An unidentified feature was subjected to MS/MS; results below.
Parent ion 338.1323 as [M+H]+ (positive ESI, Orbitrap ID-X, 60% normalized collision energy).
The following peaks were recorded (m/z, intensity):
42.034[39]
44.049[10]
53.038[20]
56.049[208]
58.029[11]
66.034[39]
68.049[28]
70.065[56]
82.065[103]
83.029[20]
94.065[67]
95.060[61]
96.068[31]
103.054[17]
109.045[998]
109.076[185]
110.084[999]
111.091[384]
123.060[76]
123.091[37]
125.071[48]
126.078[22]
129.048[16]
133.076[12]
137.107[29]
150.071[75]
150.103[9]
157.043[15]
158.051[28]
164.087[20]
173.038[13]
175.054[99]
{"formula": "C16H20FN3O2S", "smiles": "Cc1nn(C)c(C)c1S(=O)(=O)N(Cc1ccccc1F)C1CC1"}
